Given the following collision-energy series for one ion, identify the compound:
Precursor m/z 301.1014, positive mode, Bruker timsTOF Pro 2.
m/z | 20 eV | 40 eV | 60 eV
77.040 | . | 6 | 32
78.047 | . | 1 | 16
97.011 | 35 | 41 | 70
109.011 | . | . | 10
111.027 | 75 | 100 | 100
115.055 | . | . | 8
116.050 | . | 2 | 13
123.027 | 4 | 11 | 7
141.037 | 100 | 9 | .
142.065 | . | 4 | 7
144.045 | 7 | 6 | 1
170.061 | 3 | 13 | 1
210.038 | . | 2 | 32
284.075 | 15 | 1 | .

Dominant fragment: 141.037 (C7H9OS+) at low energy, 111.027 (C6H7S+) at high energy.
Question: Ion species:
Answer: [M+H]+
Question: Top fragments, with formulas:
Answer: 284.075 C16H14NO2S+, 170.061 C11H8NO+, 141.037 C7H9OS+, 123.027 C7H7S+, 116.050 C8H6N+, 111.027 C6H7S+, 97.011 C5H5S+, 77.040 C6H5+
Question: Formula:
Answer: C16H16N2O2S
Question: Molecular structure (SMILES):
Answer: c12cccc(C(=O)NC(CCO)c3cccs3)c1[nH]cc2
